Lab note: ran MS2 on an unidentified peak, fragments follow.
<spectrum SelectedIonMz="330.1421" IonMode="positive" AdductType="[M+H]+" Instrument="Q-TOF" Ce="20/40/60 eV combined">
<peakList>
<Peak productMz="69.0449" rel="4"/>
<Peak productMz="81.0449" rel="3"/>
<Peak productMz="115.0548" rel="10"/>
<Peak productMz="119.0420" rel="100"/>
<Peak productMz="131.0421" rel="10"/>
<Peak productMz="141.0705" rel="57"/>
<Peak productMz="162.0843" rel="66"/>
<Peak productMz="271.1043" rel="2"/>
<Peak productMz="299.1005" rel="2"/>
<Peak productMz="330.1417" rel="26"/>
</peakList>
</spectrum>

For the [M+H]+ case the neutral comes to 330.1421 - 1.0073 = 329.1348 Da.
46 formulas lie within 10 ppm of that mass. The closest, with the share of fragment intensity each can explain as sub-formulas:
C15H18F3N3O2 -0.9 ppm, 100%
C18H17F2N3O +2.6 ppm, 100%
C11H14F3N9 +7.3 ppm, 100%
While C18H17F2N3O and C11H14F3N9 explain an equal share of the peaks, the assignment goes to C18H17F2N3O (+2.6 ppm, RDBE 11).
Peak-by-peak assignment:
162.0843 C6H10F2N3+, loss of C12H8O
131.0421 C5H5F2N2+, loss of C13H13NO
119.0420 C4H5F2N2+, loss of C14H13NO
69.0449 C3H5N2+, loss of C15H13F2NO
Which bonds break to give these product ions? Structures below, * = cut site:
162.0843 *N(C)Cc1nccn1C(F)F
131.0421 *Cc1nccn1C(F)F
119.0420 *c1nccn1C(F)F
69.0449 *c1nccn1*
The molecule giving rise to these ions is CN(Cc1nccn1C(F)F)C(=O)Cc1ccc2ccccc2c1 (C18H17F2N3O).
